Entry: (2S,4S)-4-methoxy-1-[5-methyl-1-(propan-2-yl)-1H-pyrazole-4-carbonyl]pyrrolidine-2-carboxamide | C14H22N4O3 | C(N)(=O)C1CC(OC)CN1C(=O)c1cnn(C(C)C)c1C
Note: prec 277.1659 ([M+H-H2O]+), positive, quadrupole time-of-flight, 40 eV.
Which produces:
277.1661 29 C14H21N4O2+
179.1300 81 C9H15N4+
168.1026 22
136.0877 100 C7H10N3+
109.0764 18 C6H9N2+
98.0604 62 C5H8NO+
95.0606 15 C5H7N2+
71.0492 24 C4H7O+
